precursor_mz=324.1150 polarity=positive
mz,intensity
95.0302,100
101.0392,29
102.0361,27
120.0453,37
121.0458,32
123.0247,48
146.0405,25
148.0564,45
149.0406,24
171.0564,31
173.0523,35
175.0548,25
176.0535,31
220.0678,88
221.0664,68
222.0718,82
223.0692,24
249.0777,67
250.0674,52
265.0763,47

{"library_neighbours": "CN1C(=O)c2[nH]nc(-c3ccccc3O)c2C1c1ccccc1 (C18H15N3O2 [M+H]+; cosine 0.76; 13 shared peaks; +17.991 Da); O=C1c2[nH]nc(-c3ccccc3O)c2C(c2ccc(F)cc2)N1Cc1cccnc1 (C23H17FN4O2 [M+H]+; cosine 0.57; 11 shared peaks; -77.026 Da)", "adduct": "[M+H]+", "candidate_formulas": "C13H17F4N3S (-0.6 ppm), C18H14FN3O2 (+2.2 ppm), C9H21Cl2F2N5O (-4.3 ppm), C18H17N3OS (-4.7 ppm); 55 CHNOPSFCl formulas within 10 ppm", "formula": "C18H14FN3O2", "fragments": "265.0763 C16H10FN2O+, 250.0674 C16H9FNO+, 95.0302 C6H4F+", "rdbe": "13", "smiles": "CN1C(=O)c2[nH]nc(-c3ccccc3O)c2C1c1ccc(F)cc1", "instrument": "Bruker timsTOF Pro 2", "collision_energy": "60 eV", "ccs": "171.7"}
